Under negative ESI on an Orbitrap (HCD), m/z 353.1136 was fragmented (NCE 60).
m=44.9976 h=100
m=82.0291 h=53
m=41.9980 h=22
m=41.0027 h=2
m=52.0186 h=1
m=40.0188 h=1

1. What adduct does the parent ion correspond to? [M+HCOO]-
2. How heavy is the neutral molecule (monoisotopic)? 308.1161
3. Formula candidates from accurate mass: C18H16N2O3 (-2.3 ppm), C11H16N8OS (-4.5 ppm), C8H17ClF4N6 (+4.7 ppm); 23 CHNOPSFCl formulas within 5 ppm
4. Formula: C18H16N2O3
5. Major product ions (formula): 41.9980 CNO-
6. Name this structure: N-((5-methylisoxazol-4-yl)methyl)-4-phenoxybenzamide
7. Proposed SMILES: Cc1oncc1CNC(=O)c1ccc(Oc2ccccc2)cc1
